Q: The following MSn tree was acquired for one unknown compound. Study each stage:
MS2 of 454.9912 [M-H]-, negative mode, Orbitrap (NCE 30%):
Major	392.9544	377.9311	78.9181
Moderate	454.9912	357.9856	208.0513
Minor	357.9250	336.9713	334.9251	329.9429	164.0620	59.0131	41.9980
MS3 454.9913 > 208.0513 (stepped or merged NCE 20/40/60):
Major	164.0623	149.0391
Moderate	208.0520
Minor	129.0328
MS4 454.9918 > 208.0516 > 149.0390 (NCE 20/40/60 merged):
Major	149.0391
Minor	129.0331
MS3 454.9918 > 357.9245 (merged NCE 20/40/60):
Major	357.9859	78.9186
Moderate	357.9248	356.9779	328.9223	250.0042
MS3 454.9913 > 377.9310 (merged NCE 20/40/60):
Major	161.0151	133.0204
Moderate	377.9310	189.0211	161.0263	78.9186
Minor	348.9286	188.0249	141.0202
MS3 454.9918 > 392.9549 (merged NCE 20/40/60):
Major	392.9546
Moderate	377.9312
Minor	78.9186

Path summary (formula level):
C17H14BrClFN4O3- -(C2H6O2)-> C15H8BrClFN4O-
{"formula": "C17H15BrClFN4O3", "class": "Organoheterocyclic compounds > Benzimidazoles", "name": "Selumetinib", "smiles": "Cn1cnc2c(F)c(Nc3ccc(Br)cc3Cl)c(C(=O)NOCCO)cc21"}
